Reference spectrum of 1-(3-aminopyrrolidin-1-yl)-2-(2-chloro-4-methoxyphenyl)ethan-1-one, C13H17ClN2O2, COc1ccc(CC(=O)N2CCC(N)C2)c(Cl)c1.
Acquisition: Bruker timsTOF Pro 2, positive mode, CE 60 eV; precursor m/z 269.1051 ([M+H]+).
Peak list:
m/z 77.039 [11] 91.055 [58] 92.063 [5] 99.001 [9] 105.034 [15] 112.008 [42] 125.016 [11] 155.027 [100]
